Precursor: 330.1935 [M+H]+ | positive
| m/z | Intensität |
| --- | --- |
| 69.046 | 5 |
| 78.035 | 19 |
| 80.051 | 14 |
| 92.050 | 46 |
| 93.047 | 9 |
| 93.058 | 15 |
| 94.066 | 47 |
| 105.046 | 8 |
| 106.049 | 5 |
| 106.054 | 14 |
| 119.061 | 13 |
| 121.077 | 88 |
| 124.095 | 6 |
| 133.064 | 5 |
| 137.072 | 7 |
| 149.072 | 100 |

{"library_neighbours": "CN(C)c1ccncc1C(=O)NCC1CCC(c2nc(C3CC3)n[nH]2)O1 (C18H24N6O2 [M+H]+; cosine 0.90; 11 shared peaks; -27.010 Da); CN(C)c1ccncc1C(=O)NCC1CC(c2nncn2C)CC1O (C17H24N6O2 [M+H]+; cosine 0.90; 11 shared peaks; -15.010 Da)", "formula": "C17H23N5O2", "groups": "amide; alcohol; pyridine; imidazole", "smiles": "CN(C)c1ccncc1C(=O)NC1CC(Cn2ccnc2)CC1O", "instrument": "Bruker timsTOF Pro 2", "collision_energy": "60 eV"}
